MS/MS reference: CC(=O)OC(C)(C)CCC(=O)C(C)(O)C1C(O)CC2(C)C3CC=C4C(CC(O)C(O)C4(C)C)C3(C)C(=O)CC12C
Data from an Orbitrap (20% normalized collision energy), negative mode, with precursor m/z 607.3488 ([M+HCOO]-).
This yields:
tall (30-100%) | 59.0135 [C2H3O2-]
medium (5-30%) | 561.3415 [C32H49O8-]
short (0-5%) | 501.3218 [C30H45O6-]
